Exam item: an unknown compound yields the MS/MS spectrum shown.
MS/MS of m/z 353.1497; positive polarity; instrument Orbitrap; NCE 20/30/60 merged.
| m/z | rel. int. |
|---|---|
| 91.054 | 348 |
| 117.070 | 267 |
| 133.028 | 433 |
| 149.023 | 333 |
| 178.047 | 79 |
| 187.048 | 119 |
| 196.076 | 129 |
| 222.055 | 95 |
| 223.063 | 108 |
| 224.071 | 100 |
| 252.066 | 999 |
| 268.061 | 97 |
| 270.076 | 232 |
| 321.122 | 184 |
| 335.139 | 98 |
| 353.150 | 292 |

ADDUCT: [M+H]+
FORMULA: C20H20N2O4
SMILES: O=C(O)c1cccc(C(=O)Nc2cccc(C(=O)N3CCCCC3)c2)c1
